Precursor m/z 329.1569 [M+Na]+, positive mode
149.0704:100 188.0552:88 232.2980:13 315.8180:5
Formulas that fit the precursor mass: C9H23N8O2P (-1.6 ppm), C10H23ClN8O (-2.1 ppm), C15H22N4O3 (-4.9 ppm); 16 CHNOPSFCl formulas within 10 ppm. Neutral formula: C15H22N4O3. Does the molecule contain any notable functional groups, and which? urea; morpholine; pyrimidine. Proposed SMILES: CC1OCCN(C(=O)NCc2ncc3c(n2)CCOC3)C1C. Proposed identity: 2,3-dimethyl-N-({5H,7H,8H-pyrano[4,3-d]pyrimidin-2-yl}methyl)morpholine-4-carboxamide. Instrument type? Bruker timsTOF Pro 2. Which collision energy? 40 eV. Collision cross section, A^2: 208.9.
